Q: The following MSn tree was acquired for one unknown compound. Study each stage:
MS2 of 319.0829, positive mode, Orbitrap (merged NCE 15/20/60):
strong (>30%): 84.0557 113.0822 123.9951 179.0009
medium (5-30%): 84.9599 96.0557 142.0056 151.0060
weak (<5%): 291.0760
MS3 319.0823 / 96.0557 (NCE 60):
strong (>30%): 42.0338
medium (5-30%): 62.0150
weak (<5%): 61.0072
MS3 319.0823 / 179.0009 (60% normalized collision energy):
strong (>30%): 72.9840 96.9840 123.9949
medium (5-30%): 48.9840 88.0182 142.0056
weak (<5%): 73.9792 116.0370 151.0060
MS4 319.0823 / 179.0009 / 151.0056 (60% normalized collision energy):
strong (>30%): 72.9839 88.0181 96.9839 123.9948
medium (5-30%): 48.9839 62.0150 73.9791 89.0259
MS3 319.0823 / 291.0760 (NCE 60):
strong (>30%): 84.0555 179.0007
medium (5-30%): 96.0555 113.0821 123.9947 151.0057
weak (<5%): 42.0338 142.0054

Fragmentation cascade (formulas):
C12H12ClN8O+, minus C8H6ClN5O gives C4H6N3+
C12H12ClN8O+, minus N2 gives C12H12ClN6O+
{"adduct": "[M+H]+", "formula": "C12H11ClN8O", "smiles": "n1cn(C)c(CNC(=O)c2ccc(-n3cnnn3)cc2Cl)n1"}
